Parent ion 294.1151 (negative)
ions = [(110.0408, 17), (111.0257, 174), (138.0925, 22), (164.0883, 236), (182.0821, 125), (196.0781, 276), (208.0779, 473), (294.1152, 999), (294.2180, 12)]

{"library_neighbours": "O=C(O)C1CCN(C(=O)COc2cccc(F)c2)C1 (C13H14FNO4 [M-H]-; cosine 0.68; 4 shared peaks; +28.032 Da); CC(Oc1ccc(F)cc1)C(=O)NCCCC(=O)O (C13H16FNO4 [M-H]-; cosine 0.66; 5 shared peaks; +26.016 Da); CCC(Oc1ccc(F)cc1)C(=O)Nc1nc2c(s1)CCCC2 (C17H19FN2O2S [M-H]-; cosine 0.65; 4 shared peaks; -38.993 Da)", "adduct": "[M-H]-", "formula": "C15H18FNO4", "precursor_ion": "C15H17FNO4-", "fragments": "208.0779 C11H11FNO2-; 196.0781 C10H11FNO2-; 164.0883 C10H11FN-", "groups": "carboxylic acid, amide, benzene ring, aryl fluoride", "name": "(1s,3s)-3-[2-(4-fluorophenoxy)-2-methylpropanamido]cyclobutane-1-carboxylic acid", "smiles": "CC(C)(Oc1ccc(F)cc1)C(=O)NC1CC(C(=O)O)C1", "instrument": "Bruker timsTOF Pro 2", "collision_energy": "20 eV", "ccs": "169.5"}
